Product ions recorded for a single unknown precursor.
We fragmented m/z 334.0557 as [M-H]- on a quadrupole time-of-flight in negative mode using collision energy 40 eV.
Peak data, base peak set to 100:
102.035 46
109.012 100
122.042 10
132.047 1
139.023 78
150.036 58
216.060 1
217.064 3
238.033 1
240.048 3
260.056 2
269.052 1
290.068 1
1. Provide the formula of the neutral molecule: C16H14FNO4S
2. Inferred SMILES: O=C(O)Cc1ccc(NC(=O)c2cc3c(s2)CCOC3)cc1F
